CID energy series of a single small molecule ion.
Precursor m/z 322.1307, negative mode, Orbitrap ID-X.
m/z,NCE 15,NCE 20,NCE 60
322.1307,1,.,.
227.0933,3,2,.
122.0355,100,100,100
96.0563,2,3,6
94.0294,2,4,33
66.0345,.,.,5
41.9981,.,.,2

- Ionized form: [M-H]-
- Fragment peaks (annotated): 122.0355 C5H4N3O-; 94.0294 C5H4NO-
- Which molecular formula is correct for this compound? C17H17N5O2
- Proposed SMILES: c1n[nH]c(NC(=O)Nc2ccc(Cn3ccccc3=O)cc2)c1C
